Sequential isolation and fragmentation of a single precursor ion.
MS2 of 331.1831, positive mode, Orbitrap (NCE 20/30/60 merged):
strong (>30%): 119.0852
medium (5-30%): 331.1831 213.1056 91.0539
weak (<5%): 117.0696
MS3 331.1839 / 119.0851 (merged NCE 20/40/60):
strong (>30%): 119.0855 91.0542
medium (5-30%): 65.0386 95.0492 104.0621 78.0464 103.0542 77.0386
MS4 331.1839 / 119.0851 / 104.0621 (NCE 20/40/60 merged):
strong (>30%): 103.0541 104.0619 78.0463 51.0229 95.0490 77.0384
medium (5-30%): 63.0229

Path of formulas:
C19H27N2OS+, minus C10H16N2OS gives C9H11+, minus CH3 gives C8H8+
Give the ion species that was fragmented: [M+H]+
Formula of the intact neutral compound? C19H26N2OS
Can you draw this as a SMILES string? CCCCCc1c(C)[nH]c(SCc2cc(C)ccc2C)nc1=O
